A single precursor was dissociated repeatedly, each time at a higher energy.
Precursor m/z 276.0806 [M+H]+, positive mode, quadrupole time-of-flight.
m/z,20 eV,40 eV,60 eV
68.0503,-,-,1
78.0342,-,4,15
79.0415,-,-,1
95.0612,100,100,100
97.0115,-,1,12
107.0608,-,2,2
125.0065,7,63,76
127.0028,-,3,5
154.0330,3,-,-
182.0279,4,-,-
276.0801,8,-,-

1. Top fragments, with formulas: 125.0065 C6H5OS+; 97.0115 C5H5S+; 95.0612 C5H7N2+; 78.0342 C5H4N+
2. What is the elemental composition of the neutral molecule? C13H13N3O2S
3. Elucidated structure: Cc1ccc(C(=O)NCC(=O)Nc2ccncc2)s1
